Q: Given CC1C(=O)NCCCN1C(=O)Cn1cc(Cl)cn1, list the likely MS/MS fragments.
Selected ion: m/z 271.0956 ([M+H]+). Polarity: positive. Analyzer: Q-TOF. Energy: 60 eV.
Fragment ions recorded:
79.0302 (8), 84.0812 (5, C5H10N+), 87.9958 (21), 115.0063 (100, C4H4ClN2+)
